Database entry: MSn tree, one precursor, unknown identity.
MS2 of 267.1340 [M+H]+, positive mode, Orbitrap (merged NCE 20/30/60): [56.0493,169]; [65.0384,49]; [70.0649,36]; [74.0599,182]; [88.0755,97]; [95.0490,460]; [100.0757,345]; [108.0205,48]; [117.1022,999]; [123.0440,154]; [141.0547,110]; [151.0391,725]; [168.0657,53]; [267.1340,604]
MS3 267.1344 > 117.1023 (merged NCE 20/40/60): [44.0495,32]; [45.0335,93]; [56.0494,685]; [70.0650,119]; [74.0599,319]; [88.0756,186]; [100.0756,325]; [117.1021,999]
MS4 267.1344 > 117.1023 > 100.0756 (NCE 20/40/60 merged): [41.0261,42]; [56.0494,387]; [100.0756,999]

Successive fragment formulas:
C13H19N2O4+ -(C8H6O3)-> C5H13N2O+ -(H3N)-> C5H10NO+
Molecular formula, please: C13H18N2O4. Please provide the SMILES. C(NC(=O)c1cc(OC)ccc1O)C1CNCCO1.
